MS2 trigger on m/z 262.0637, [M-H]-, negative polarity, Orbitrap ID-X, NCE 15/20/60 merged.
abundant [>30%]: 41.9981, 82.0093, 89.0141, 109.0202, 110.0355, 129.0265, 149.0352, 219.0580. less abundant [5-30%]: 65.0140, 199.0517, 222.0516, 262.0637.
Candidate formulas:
C14H14ClNO2 (-1.3 ppm), C5H16ClFN5O2P (-1.7 ppm), C10H12F3N3S (+2.2 ppm), C9H11F2N3O4 (-3.0 ppm), C9H17ClF3NS (-4.8 ppm); 16 CHNOPSFCl formulas within 5 ppm
From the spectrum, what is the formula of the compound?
C9H11F2N3O4
Fragment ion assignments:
222.0516 C9H8N3O4-, 219.0580 C8H9F2N2O3-, 149.0352 C7H5N2O2-, 129.0265 C5H3F2N2-, 110.0355 C4H4N3O-, 89.0141 C5HN2-, 65.0140 C3HN2-, 41.9981 CNO-
Fingerprint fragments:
41.9981 = cyanate
Q: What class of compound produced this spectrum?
Pyrimidine 2-deoxyribonucleosides
Functional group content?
alcohol, pyrimidine
Identify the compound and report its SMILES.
Nc1ccn(C2OC(CO)C(O)C2(F)F)c(=O)n1
Exam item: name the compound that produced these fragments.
gemcitabine
